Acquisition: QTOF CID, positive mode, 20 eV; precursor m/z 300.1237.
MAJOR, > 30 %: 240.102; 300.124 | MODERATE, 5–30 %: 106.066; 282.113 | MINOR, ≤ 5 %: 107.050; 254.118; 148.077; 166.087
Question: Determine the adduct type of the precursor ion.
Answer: [M+H]+
Question: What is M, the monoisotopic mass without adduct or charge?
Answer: 299.1158
Question: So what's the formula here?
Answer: C17H17NO4
Question: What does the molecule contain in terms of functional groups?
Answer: carboxylic acid; amide; phenol; benzene ring
Question: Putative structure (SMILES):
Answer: O=C(O)CCc1ccc(NC(=O)Cc2ccc(O)cc2)cc1
